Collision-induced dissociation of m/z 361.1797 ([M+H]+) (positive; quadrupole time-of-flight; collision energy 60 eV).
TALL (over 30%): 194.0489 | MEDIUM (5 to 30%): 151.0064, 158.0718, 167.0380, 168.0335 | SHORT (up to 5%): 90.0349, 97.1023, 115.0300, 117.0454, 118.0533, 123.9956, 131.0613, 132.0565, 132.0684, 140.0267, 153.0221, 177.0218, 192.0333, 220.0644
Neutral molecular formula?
C19H25ClN4O
Label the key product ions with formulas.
194.0489 C9H9ClN3+, 168.0335 C7H7ClN3+, 167.0380 C8H8ClN2+
Name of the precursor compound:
5-chloro-6-[4-(2-cyclohexylacetyl)piperazin-1-yl]-2-methylpyridine-3-carbonitrile
Output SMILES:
Cc1nc(N2CCN(C(=O)CC3CCCCC3)CC2)c(Cl)cc1C#N
